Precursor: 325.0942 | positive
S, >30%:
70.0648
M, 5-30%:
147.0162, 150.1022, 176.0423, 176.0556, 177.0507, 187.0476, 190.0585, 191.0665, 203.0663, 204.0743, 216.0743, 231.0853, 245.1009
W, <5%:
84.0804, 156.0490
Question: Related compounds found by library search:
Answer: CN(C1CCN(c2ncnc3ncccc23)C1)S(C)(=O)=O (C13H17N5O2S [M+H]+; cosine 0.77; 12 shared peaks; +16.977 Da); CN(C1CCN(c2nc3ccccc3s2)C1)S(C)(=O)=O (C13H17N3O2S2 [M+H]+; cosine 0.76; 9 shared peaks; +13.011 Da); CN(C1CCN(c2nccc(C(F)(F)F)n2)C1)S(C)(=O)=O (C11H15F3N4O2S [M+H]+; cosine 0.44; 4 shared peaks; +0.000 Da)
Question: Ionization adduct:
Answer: [M+H]+
Question: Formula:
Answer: C11H15F3N4O2S
Question: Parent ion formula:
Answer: C11H16F3N4O2S+
Question: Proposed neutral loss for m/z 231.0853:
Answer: C2H6O2S
Question: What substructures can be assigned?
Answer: sulfonamide; pyrrolidine; pyrimidine; trifluoromethyl
Question: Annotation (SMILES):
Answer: CN(C1CCN(c2cc(C(F)(F)F)ncn2)C1)S(C)(=O)=O
Question: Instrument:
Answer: Orbitrap ID-X
Question: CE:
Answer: NCE 60%
